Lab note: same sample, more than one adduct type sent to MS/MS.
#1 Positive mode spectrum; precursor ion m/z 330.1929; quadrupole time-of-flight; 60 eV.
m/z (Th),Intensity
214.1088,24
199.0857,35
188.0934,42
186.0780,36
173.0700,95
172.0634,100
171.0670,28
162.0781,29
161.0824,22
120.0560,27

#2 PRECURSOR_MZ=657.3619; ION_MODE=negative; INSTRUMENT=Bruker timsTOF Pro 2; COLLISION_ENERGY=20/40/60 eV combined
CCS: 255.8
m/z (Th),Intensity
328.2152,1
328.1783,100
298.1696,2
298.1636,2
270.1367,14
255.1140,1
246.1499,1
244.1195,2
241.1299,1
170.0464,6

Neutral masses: 329.1856 from 330.1929 as [M+H]+; 329.1846 from 657.3619 as [2M-H]-.
Q: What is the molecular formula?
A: C17H23N5O2
Q: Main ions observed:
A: from the [2M-H]- precursor, 328.1783 C17H22N5O2-, 270.1367 C14H16N5O-
Q: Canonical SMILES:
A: n1c(NC2CC(CO)C2)c(NC2CC(CO)C2)nc2cccnc12
